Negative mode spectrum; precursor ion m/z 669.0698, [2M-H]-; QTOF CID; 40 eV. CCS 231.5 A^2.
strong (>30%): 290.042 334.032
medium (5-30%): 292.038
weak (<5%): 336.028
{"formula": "C13H15ClFNO4S"}
